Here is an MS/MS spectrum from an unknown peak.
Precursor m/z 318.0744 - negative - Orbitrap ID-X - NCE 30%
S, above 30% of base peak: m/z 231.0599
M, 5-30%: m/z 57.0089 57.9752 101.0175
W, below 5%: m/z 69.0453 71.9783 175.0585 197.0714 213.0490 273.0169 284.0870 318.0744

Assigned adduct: [M-H]-. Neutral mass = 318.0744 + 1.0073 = 319.0817 Da.
Tolerance 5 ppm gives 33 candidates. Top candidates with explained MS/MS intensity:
C7H19ClFN7S2 +0.3 ppm, 94%
C9H16F3N3O4S +1.0 ppm, 95%
C15H17N3OS2 +1.2 ppm, 95%
C12H15F2N3O3S +4.6 ppm, 91%
Coverage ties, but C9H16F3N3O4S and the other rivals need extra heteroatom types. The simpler C15H17N3OS2 is right (+1.2 ppm; RDBE 9).
Here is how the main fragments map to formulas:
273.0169 C13H9N2OS2-, loss of dimethylamine or ethylamine (C2H7N)
231.0599 C12H11N2OS-, loss of C3H5NS
101.0175 C3H5N2S-, loss of C12H11NOS
71.9783 CN2S-, loss of C14H16NOS
57.9752 CNS-, loss of C14H16N2OS
57.0089 CHN2O-, loss of C14H15NS2
Matched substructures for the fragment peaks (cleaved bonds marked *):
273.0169 *C(=S)NNC(=O)c1csc(C)c1-c1ccccc1
231.0599 *NNC(=O)c1csc(C)c1-c1ccccc1
101.0175 *NC(=S)NCC
57.0089 *NNC(*)=O
Solution: N-ethyl-2-[(5-methyl-4-phenyl-3-thienyl)carbonyl]hydrazinecarbothioamide (C15H17N3OS2), SMILES CCNC(=S)NNC(=O)c1csc(C)c1-c1ccccc1.
